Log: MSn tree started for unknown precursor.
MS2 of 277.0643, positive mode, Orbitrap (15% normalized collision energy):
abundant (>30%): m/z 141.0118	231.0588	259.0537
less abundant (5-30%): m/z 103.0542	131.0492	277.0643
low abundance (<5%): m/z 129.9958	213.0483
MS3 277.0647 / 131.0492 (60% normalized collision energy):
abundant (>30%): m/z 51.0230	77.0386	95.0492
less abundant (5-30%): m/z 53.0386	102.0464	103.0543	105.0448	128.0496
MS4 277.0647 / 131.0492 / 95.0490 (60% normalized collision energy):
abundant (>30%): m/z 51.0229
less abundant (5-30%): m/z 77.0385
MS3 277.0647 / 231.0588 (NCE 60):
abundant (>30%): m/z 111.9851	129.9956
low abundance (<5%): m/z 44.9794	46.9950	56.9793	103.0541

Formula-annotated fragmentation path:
C13H13N2O3S+, minus C4H6N2O2S gives C9H7O+, minus C3 gives C6H7O+
C13H13N2O3S+, minus CH2O2 gives C12H11N2OS+
1. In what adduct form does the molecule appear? [M+H]+
2. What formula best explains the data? C13H12N2O3S
3. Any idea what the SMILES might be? O=C(NCC(C(=O)O)c1ccccc1)c1cscn1
